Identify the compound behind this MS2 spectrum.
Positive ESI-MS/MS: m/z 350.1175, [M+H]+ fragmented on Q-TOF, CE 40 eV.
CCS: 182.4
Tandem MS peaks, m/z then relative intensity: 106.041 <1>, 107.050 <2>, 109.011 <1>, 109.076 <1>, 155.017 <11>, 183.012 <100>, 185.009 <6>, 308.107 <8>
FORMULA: C16H19N3O4S
SMILES: c1ccc(S(C)(=O)=O)cc1C(=O)N1CCCC(c2noc(C)n2)C1
